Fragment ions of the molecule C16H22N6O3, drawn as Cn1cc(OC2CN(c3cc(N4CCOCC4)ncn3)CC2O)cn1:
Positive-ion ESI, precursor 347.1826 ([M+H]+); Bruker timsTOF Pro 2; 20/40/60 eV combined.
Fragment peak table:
Major (over 30%) at m/z 233.140 [C12H17N4O+] 347.184 [C16H23N6O3+].
Moderate (5 to 30%) at m/z 193.109 [C9H13N4O+] 231.124 [C12H15N4O+].
Minor (up to 5%) at m/z 189.113 [C10H13N4+] 218.116 137.071 [C7H9N2O+].
Collision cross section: 189.5
